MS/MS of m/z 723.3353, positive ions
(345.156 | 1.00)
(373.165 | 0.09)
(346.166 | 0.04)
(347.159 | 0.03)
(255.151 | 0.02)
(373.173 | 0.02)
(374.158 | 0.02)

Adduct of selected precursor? [2M+Na]+
Exact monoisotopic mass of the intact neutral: 350.1743
What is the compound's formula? C20H22N4O2
Instrument: Bruker timsTOF Pro 2
Which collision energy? 40 eV
CCS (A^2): 257.8
